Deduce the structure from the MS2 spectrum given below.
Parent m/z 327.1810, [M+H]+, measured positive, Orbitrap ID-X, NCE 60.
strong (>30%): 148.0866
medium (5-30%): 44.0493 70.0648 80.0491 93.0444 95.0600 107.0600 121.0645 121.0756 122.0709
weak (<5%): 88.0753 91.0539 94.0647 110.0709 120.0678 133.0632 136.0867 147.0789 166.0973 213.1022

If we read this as [M+H]+, the neutral should be 327.1810 - 1.0073 = 326.1737 Da.
There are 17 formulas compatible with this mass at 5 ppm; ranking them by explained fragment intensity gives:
C18H22N4O2 -1.7 ppm, 100%
C11H19FN10O +3.0 ppm, 99%
C13H23ClN8 +0.9 ppm, 92%
C11H22N10S -3.8 ppm, 90%
C9H24FN8O2P -2.0 ppm, 28%
Rather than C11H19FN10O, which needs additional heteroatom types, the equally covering C18H22N4O2 is selected (-1.7 ppm, RDBE 10).
Assigned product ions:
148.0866 C8H10N3+, loss of C10H13NO2
122.0709 C6H8N3+, loss of C12H15NO2
121.0756 C7H9N2+, loss of C11H14N2O2
121.0645 C8H9O+, loss of C10H14N4O
93.0444 C5H5N2+, loss of C13H18N2O2
70.0648 C4H8N+, loss of C14H15N3O2
44.0493 C2H6N+, loss of C16H17N3O2
Structural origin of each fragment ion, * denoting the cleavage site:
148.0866 *C1CN(c2ccc(C)nn2)C1
121.0645 *Cc1cccc(OC)c1
93.0444 *c1ccc(C)nn1
The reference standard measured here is 2-(3-methoxyphenyl)-N-methyl-N-[1-(6-methylpyridazin-3-yl)azetidin-3-yl]acetamide, C18H22N4O2, c1cc(N2CC(N(C)C(=O)Cc3cccc(OC)c3)C2)nnc1C.
